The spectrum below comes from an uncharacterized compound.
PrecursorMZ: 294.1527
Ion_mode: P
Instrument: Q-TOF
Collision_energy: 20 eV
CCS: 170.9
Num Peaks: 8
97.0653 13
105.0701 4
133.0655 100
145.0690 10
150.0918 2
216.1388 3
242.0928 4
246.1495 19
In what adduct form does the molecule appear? [M+H]+
Enter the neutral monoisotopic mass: 293.1449
Precursor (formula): C16H24NO2S+
Product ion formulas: 246.1495 C15H20NO2+; 145.0690 C7H13OS+; 133.0655 C9H9O+; 105.0701 C8H9+; 97.0653 C6H9O+
What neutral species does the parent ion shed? CH4S (methanethiol) to 246.1495
Elemental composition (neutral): C16H23NO2S
Proposed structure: CSC1(CNC(=O)c2ccc(C)cc2C)CCOCC1
Common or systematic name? 2,4-dimethyl-N-{[4-(methylsulfanyl)oxan-4-yl]methyl}benzamide
